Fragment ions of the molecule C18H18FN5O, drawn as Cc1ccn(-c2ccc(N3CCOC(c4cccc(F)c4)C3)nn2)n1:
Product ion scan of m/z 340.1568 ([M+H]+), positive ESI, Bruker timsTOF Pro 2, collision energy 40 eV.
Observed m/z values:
#peak_mz,Intensity
83.0604,381
109.0449,281
120.0561,432
161.0829,192
200.0934,411
202.1093,1000
296.1302,229
340.1577,657
